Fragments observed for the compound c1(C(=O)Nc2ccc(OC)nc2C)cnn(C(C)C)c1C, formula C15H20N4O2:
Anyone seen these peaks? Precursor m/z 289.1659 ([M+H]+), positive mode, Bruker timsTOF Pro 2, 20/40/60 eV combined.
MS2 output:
109.0399/64 <C5H5N2O+>; 124.0633/12 <C6H8N2O+>; 139.0867/8 <C7H11N2O+>; 150.0424/6 <C7H6N2O2+>
151.0868/11 <C8H11N2O+>; 165.0660/13 <C8H9N2O2+>; 247.1189/15 <C12H15N4O2+>; 289.1662/100 <C15H21N4O2+>
CCS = 174.8
